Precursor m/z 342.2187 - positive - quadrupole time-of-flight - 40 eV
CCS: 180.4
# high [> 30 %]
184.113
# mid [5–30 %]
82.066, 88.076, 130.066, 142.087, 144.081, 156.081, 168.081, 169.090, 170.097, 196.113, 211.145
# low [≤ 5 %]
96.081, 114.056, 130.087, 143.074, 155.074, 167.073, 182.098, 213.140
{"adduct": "[M+H]+", "formula": "C20H27N3O2", "smiles": "C1CN(C(=O)CCN2CCCCC2c2cc3ccccc3[nH]2)CCO1", "name": "3-[2-(1H-indol-2-yl)piperidin-1-yl]-1-(morpholin-4-yl)propan-1-one"}
